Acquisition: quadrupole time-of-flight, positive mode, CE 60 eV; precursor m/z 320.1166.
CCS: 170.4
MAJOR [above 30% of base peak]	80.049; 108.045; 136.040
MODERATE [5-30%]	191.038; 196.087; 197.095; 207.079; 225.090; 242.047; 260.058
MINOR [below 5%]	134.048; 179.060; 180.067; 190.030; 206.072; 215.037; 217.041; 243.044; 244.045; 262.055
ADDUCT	[M+H]+
CANDIDATE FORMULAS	C16H18ClN3O2 (+1.8 ppm), C12H11F2N9 (-3.8 ppm), C9H20F2N3O5P (-4.8 ppm); 54 CHNOPSFCl formulas within 10 ppm
FORMULA	C16H18ClN3O2
FRAGMENTS	242.047 C13H9ClN3+; 196.087 C12H10N3+; 136.040 C7H6NO2+; 108.045 C6H6NO+; 80.049 C5H6N+
GROUPS	amide, aniline nitrogen, benzene ring, pyridine, aryl chloride
SMILES	Cc1ccc(C(=O)Nc2cccc(Cl)c2NC(C)C)c(=O)[nH]1
